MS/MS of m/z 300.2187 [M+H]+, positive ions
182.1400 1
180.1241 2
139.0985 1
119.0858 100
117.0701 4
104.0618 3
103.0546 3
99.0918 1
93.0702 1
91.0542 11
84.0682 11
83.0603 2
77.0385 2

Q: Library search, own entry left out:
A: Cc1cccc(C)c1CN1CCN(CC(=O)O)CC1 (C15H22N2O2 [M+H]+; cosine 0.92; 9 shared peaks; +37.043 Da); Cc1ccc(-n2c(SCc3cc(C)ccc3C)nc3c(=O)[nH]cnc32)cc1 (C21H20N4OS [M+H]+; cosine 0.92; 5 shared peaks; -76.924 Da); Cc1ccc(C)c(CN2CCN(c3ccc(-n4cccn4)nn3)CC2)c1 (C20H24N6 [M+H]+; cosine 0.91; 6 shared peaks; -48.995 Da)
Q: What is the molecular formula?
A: C17H25N5
Q: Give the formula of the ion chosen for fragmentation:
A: C17H26N5+
Q: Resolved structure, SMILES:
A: Cc1nc(CN2CCN(Cc3c(C)cccc3C)CC2)n[nH]1
Q: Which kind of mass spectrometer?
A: Bruker timsTOF Pro 2
Q: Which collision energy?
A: 40 eV
Q: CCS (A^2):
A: 178.5
